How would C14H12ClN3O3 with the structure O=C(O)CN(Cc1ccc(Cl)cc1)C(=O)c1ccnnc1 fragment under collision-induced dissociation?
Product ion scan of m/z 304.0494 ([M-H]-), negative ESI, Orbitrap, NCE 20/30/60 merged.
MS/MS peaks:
• 65.039:5
• 79.030:100 = C4H3N2-
• 93.045:37
• 104.025:2 = C5H2N3-
• 107.037:4
• 107.048:3 = C5H5N3-
• 121.040:21 = C6H5N2O-
• 123.020:3
• 125.016:35 = C7H6Cl-
• 135.043:8 = C6H5N3O-
• 152.027:26 = C8H7ClN-
• 175.031:16
• 232.062:4
• 260.059:25 = C13H11ClN3O-
• 304.049:15 = C14H11ClN3O3-
